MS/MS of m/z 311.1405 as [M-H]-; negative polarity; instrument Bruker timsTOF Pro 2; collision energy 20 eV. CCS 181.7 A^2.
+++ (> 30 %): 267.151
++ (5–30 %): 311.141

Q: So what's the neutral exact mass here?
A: 312.1474
Q: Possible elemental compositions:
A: C18H20N2O3 (+1.2 ppm), C13H23F3N2OS (-1.7 ppm), C13H21ClN6O (+4.0 ppm), C11H25FN4OS2 (+7.7 ppm), C13H26F2N2S2 (-8.9 ppm); 37 CHNOPSFCl formulas within 10 ppm
Q: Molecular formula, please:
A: C18H20N2O3
Q: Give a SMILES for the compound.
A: O=C(O)C1(C(=O)N2CCC(c3c[nH]c4ccccc34)CC2)CC1
